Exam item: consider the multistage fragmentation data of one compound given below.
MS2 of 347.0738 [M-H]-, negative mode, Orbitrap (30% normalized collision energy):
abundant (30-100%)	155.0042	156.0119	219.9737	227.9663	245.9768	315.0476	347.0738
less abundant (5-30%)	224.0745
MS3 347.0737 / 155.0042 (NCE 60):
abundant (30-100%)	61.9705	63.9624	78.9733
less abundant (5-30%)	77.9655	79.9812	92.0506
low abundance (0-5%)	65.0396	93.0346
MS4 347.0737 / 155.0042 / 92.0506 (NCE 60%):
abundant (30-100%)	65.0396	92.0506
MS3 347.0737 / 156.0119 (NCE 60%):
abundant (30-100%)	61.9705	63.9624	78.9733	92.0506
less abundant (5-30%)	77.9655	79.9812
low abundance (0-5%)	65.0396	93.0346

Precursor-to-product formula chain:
C13H19N2O5S2-, minus C7H14NO3S gives C6H5NO2S-
C13H19N2O5S2-, minus C7H13NO3S gives C6H6NO2S-
{"formula": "C13H20N2O5S2", "smiles": "COC1CC(NS(=O)(=O)c2cccc(S(N)(=O)=O)c2)C1(C)C"}
